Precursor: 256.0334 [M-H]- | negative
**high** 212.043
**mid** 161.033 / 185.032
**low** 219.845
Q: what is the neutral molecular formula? C10H6F3N3O2. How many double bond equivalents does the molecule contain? 8. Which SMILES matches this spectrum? O=C(O)c1ccn(-c2ccc(C(F)(F)F)cn2)n1. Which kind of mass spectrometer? Orbitrap ID-X. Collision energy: 20% (normalized).
